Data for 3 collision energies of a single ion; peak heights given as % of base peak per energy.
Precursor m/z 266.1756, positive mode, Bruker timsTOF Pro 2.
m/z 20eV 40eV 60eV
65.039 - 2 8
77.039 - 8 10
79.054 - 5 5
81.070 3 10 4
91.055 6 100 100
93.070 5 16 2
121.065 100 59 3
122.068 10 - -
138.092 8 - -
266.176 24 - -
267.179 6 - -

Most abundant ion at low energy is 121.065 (C8H9O+); at high energy it is 91.055 (C7H7+).
ADDUCT: [M+H]+
FORMULA: C15H23NO3
SMILES: C1CC(CCO)(NCc2ccccc2OC)CCO1
